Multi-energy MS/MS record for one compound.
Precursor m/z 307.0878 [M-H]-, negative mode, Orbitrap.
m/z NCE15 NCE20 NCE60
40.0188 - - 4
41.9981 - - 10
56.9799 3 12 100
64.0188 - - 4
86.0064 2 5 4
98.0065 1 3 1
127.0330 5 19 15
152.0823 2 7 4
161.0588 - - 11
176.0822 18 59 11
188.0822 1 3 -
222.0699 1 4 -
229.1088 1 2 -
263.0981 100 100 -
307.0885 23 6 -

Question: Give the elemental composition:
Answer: C13H16N4O3S
Question: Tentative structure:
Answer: Cc1nn(C)c(C)c1C(=O)NCCc1nc(C(=O)O)cs1
